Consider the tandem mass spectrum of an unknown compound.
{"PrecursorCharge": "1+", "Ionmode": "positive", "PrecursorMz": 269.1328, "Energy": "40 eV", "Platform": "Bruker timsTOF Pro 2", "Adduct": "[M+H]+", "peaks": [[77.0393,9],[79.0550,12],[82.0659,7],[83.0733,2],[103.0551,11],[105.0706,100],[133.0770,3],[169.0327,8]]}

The [M+H]+ assignment implies a neutral mass of 269.1328 - 1.0073 = 268.1255 Da.
Formula: C13H20N2O2S, +3.6 ppm, RDBE 5 (one of 19 candidates at 10 ppm).
Explaining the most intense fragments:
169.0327 C8H9O2S+, loss of C5H12N2
105.0706 C8H9+, loss of C5H12N2O2S
103.0551 C8H7+, loss of C5H14N2O2S
82.0659 C5H8N+, loss of C8H13NO2S
77.0393 C6H5+, loss of C7H16N2O2S; phenyl
The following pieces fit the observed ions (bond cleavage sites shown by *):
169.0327 *S(=O)(=O)c1ccc(C)c(C)c1
105.0706 *c1ccc(C)c(C)c1
103.0551 *c1ccc(C)c(C)c1
82.0659 *CC1CCN(*)C1
Candidate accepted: Cc1ccc(S(=O)(=O)N2CCC(CN)C2)cc1C, C13H20N2O2S.
Isomers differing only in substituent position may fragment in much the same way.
